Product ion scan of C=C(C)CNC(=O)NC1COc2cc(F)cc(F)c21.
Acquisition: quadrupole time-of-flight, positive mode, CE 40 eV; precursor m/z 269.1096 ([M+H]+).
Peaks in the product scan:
72.081 <669>(C4H10N+) 101.023 <23> 115.085 <132> 127.036 <1000>(C7H5F2+) 128.045 <34>(C7H6F2+) 155.031 <237>(C8H5F2O+)
CCS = 155.4
